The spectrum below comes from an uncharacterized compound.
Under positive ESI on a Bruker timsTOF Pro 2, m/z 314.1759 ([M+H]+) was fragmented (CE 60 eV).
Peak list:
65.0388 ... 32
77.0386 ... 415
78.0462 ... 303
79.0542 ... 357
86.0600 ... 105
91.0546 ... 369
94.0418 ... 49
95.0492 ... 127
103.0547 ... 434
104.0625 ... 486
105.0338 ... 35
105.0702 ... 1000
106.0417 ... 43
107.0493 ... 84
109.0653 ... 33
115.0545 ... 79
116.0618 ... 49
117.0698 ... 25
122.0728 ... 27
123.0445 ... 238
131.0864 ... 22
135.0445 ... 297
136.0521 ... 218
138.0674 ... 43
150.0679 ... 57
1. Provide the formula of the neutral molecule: C19H23NO3
2. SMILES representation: c1ccccc1CCNC(=O)C(C)Oc1ccc(C)cc1OC
